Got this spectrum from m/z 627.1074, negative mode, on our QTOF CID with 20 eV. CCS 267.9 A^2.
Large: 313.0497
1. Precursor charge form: [2M-H]-
2. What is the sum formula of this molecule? C15H11ClN4O2
